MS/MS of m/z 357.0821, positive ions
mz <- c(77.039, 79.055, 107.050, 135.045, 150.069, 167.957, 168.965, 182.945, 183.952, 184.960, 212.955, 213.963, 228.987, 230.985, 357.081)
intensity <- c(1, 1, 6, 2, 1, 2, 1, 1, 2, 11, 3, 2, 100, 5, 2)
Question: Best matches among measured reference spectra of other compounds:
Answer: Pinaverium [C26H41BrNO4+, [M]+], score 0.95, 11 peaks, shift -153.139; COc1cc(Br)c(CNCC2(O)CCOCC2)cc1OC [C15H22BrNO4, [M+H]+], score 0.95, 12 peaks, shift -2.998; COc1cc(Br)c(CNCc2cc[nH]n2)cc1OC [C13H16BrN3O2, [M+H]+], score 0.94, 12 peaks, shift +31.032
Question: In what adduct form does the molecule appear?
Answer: [M+H]+
Question: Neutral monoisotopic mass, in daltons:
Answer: 356.0736
Question: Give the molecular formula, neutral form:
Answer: C15H21BrN2O3
Question: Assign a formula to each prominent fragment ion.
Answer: 228.987 C9H10BrO2+; 212.955 C8H6BrO2+; 184.960 C7H6BrO+; 107.050 C7H7O+
Question: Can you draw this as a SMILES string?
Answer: C1CCCNC(=O)C1NCc1cc(OC)c(OC)cc1Br
Question: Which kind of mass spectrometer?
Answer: Bruker timsTOF Pro 2
Question: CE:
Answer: 20/40/60 eV combined
Question: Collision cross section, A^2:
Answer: 174.8
